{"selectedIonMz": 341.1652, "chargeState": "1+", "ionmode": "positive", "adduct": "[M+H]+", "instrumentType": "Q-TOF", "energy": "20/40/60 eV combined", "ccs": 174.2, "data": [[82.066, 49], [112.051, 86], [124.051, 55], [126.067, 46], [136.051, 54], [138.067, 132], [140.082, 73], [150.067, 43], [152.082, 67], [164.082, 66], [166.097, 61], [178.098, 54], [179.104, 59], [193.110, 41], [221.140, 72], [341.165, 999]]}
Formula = C15H24N4O3S
Name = 1-(4-ethoxypyrimidin-2-yl)-4-(2-methylprop-2-ene-1-sulfonyl)-1,4-diazepane
Smiles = C=C(C)CS(=O)(=O)N1CCCN(c2nccc(OCC)n2)CC1
